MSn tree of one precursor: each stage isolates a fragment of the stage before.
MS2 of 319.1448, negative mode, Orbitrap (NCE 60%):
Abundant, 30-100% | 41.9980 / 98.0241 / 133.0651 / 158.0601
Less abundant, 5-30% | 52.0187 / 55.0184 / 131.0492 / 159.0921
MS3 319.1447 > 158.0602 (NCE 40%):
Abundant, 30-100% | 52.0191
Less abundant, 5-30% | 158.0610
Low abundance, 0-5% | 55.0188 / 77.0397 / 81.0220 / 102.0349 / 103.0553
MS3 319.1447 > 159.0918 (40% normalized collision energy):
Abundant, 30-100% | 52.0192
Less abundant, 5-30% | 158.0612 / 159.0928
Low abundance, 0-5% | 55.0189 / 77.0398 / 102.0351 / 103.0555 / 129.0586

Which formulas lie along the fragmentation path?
C20H19N2O2- -(C10H11NO)-> C10H8NO-
C20H19N2O2- -(C10H8O2)-> C10H11N2-
1. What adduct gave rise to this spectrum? [M-H]-
2. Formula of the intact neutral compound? C20H20N2O2
3. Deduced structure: O=C(CCC(=O)c1ccccc1)NCCc1c[nH]c2ccccc12
